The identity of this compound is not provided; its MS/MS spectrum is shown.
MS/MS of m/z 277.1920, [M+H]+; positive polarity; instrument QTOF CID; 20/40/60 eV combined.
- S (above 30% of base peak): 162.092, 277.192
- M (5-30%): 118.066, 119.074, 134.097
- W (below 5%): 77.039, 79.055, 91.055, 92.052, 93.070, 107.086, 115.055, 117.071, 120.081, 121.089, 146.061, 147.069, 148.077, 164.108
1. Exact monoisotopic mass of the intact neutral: 276.1838
2. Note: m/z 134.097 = C9H12N+
3. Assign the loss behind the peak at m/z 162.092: C6H13NO
4. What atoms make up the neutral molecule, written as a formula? C16H24N2O2
5. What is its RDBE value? 6
6. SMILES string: C(=O)(c1ccc(C(C)C)nc1C)N(C)CC1CCOC1
